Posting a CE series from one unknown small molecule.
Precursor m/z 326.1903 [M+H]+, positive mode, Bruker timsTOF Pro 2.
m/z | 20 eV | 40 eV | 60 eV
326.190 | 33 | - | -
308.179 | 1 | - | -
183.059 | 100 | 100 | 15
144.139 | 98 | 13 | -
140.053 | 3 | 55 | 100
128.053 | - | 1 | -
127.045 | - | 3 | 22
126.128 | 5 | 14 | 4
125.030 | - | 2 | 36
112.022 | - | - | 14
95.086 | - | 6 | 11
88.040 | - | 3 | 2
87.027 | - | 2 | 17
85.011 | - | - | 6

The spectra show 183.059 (C8H11N2OS+) as the strongest signal at low energy, with 140.053 (C7H10NS+) taking its place at high energy.
{"formula": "C16H27N3O2S", "name": "3-[2-(5-ethyl-1,3-thiazol-2-yl)ethyl]-1-[(2-hydroxycyclohexyl)methyl]-1-methylurea", "smiles": "CCc1cnc(CCNC(=O)N(C)CC2CCCCC2O)s1"}
